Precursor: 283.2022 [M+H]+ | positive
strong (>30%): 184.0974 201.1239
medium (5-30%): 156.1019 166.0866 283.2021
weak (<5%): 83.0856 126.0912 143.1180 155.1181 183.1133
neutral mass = 282.1943
candidate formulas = C8H26N8OS (-0.4 ppm), C12H27FN2O4 (-2.0 ppm), C15H26N2O3 (+2.1 ppm), C13H28F2N2S (+2.8 ppm), C15H26F4 (-7.6 ppm); 10 CHNOPSFCl formulas within 10 ppm
formula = C15H26N2O3
fragments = 201.1239 C9H17N2O3+, 184.0974 C9H14NO3+, 166.0866 C9H12NO2+
smiles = CC1CCC(C(N)=O)CN1C(=O)COC1CCCCC1
instrument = Bruker timsTOF Pro 2
collision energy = 20 eV
ccs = 170.7
